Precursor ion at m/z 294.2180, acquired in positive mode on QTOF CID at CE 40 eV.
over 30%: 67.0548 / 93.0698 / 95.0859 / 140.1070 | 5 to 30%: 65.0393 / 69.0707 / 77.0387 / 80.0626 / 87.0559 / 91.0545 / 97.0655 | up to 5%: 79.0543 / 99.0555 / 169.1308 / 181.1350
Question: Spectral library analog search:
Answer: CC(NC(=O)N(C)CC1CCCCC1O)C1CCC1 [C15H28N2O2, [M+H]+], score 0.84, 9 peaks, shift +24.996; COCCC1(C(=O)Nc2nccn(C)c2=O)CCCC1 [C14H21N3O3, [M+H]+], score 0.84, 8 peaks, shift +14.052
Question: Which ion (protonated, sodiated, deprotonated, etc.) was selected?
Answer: [M+H]+
Question: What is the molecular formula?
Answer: C16H27N3O2
Question: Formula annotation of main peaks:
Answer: 140.1070 C8H14NO+; 95.0859 C7H11+; 93.0698 C7H9+; 91.0545 C7H7+; 87.0559 C3H7N2O+; 77.0387 C6H5+; 69.0707 C5H9+; 67.0548 C5H7+
Question: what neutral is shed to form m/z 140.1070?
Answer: C8H14N2O
Question: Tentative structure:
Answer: O=C(NCCNC(=O)C1CCCC1)NC(C1CC1)C1CC1
